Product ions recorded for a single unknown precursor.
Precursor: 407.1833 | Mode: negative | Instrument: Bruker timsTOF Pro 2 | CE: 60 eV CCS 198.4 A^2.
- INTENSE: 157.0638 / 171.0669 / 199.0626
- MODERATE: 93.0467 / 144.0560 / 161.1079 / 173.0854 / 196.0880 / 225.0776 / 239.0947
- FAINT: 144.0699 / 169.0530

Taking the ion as [M+HCOO]-, the neutral mass is 407.1833 - 44.9982 = 362.1851 Da.
Formula: C20H22N6O, -1.1 ppm, RDBE 13 (one of 55 candidates at 10 ppm).
Product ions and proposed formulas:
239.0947 C13H11N4O-, loss of C8H12N2O2
199.0626 C10H7N4O-, loss of C11H16N2O2
171.0669 C9H7N4-, loss of C12H16N2O3
161.1079 C10H13N2-, loss of C11H10N4O3
144.0560 C8H6N3-, loss of C13H17N3O3
Which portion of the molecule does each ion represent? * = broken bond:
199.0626 *C(=O)NCc1cccc(-c2nnc[nH]2)c1
171.0669 *NCc1cccc(-c2nnc[nH]2)c1
161.1079 *C1C2CCC1(c1ccnn1C)C2
144.0560 *c1cccc(-c2nnc[nH]2)c1
The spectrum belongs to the C20H22N6O compound Cn1nccc1C12CCC(C1)C2C(=O)NCc1cccc(-c2nnc[nH]2)c1.
